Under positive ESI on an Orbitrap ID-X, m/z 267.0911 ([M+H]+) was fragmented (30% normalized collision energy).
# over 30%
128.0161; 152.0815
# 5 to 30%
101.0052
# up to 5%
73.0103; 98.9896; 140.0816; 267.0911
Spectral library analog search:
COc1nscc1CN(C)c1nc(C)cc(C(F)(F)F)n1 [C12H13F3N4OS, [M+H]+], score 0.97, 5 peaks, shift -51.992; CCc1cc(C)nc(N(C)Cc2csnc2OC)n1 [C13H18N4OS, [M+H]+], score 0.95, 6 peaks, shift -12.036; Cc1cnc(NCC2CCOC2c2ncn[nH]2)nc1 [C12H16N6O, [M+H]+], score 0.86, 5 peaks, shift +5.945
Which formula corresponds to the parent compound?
C11H14N4O2S
Product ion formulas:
152.0815 C7H10N3O+, 128.0161 C5H6NOS+, 98.9896 C4H3OS+
IHD?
7
Which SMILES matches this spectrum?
COc1nscc1CN(C)c1nccc(CO)n1
